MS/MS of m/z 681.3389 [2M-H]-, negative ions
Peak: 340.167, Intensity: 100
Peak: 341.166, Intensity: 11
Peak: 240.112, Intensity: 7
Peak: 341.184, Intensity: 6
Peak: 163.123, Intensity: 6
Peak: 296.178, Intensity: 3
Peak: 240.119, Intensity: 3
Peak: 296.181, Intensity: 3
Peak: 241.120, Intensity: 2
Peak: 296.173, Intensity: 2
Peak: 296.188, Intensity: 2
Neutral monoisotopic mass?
341.1739
What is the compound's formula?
C19H23N3O3
Parent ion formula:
C38H45N6O6-
Any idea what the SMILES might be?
CC(C)Cn1ncc(C(=O)NCc2ccc(C(=O)O)cc2)c1C1CC1
Instrument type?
Bruker timsTOF Pro 2
Which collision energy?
20/40/60 eV combined
CCS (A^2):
258.2
